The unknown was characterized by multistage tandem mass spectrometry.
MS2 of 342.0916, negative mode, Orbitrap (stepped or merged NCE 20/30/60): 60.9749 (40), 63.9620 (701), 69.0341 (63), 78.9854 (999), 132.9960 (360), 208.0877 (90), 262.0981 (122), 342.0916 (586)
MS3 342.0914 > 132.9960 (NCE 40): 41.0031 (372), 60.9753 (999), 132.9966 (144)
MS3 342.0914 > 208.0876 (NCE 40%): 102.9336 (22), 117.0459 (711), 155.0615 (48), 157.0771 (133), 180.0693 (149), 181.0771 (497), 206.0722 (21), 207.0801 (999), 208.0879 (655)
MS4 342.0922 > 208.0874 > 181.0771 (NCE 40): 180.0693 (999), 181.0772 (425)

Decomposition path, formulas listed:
C17H16N3O3S- -(C13H11N3)-> C4H5O3S-
C17H16N3O3S- -(C4H6O3S)-> C13H10N3- -(CHN)-> C12H9N2-
{"adduct": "[M-H]-", "formula": "C17H17N3O3S", "smiles": "c1cccc2c1ncn2-c1ccc(NC(=O)CCS(C)(=O)=O)cc1"}
